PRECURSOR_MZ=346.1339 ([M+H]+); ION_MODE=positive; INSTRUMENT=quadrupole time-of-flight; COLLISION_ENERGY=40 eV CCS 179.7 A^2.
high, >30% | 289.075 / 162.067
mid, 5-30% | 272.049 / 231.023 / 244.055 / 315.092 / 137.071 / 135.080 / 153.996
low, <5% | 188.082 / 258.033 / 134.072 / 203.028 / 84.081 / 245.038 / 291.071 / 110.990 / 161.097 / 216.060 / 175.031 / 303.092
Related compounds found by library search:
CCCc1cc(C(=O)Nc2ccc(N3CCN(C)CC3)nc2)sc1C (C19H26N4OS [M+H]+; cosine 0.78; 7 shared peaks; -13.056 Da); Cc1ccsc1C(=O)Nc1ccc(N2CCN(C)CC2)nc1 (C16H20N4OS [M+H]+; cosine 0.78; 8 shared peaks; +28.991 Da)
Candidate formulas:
C8H21ClFN9OS (+1.1 ppm), C16H19N5O2S (+2.0 ppm), C9H24N5O5PS (+8.8 ppm); 67 CHNOPSFCl formulas within 10 ppm
Top-ranked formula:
C16H19N5O2S
What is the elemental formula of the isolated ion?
C16H20N5O2S+
Identify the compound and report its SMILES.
N1(c2ccc(NC(=O)c3cc(C(N)=O)cs3)cn2)CCN(C)CC1
